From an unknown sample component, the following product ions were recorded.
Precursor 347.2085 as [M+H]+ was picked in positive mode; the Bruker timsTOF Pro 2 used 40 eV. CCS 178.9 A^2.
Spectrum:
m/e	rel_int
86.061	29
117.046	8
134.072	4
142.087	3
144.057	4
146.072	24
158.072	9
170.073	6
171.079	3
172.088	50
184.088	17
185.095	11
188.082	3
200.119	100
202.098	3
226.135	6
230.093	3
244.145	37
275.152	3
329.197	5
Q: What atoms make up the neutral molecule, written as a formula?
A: C18H26N4O3
Q: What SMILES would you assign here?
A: Cc1ccc(N2CC(COCC(=O)N(C)C)OC(C)(C)C2)nc1C#N
